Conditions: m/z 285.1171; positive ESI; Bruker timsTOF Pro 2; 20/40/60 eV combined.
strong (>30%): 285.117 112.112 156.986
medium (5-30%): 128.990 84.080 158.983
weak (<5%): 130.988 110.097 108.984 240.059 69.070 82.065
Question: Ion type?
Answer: [M+H]+
Question: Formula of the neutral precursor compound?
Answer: C14H18ClFN2O
Question: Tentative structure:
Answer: Clc1cc(F)ccc1C(=O)NC1CCN(CC)CC1
